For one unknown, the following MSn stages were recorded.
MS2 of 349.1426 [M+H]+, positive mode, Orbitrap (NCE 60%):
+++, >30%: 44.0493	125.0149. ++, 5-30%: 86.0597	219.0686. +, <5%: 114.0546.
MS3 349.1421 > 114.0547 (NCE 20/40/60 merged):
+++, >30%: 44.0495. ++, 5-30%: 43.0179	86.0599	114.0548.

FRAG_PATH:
C17H22ClN4O2+ -(C12H14ClN3)-> C5H8NO2+
Formula	C17H21ClN4O2
Smiles	CC(=O)N(C)CC(=O)NCCc1cn(Cc2ccc(Cl)cc2)cn1
